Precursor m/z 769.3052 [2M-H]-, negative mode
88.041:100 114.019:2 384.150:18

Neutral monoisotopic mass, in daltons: 385.1568
Composition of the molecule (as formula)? C18H25ClFN3O3
Propose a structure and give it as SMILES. CC(C)(C)N1CCC(NC(=O)NCCC(=O)O)C1c1ccc(Cl)c(F)c1
Instrument: Bruker timsTOF Pro 2
Which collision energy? 60 eV
CCS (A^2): 268.6
